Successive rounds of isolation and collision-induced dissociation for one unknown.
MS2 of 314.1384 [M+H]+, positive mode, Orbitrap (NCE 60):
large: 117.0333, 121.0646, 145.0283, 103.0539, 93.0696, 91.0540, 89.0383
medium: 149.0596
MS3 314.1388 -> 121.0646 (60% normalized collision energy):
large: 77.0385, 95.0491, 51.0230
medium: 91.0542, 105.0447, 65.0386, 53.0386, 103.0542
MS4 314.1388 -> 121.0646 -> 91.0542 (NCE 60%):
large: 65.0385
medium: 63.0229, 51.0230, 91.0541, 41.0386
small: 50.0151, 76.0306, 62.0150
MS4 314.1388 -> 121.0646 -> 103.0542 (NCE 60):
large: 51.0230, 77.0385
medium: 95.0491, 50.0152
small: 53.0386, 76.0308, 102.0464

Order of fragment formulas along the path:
C18H20NO4+ -(C10H11NO3)-> C8H9O+ -(CH2O)-> C7H7+
C18H20NO4+ -(C10H11NO3)-> C8H9O+ -(H2O)-> C8H7+
Empirical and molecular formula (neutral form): C18H19NO4
Which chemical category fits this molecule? Benzenoids > Phenols > Methoxyphenols
SMILES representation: COc1cc(C=CC(=O)NCCc2ccc(O)cc2)ccc1O
Any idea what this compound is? N-trans-Feruloyltyramine
